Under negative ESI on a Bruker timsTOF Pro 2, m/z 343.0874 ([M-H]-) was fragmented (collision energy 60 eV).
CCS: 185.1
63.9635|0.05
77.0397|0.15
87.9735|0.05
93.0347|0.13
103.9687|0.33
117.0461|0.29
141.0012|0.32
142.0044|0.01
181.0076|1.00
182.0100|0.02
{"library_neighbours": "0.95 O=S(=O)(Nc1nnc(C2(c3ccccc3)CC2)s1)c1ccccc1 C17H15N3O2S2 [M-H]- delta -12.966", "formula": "C16H16N4O3S", "fragments": "141.0012 C6H5O2S-, 117.0461 C7H5N2-, 77.0397 C6H5-, 63.9635 O2S-", "rdbe": "11", "groups": "aniline nitrogen; sulfonamide; benzene ring", "smiles": "CN(C)c1cccc(-c2nnc(NS(=O)(=O)c3ccccc3)o2)c1"}
